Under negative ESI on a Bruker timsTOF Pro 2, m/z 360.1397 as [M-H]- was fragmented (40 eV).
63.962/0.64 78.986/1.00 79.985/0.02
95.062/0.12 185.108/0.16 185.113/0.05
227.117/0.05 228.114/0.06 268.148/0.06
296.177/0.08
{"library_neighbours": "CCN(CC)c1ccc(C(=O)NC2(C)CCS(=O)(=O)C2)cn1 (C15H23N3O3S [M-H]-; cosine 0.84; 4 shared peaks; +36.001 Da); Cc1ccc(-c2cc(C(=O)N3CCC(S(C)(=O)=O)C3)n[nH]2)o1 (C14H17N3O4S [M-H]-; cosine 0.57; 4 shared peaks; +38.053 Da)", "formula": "C18H23N3O3S", "fragments": "185.108 C12H13N2-, 78.986 CH3O2S-, 63.962 O2S-", "smiles": "Cc1cc(C)n(Cc2ccc(C(=O)NC3(C)CCS(=O)(=O)C3)cc2)n1"}
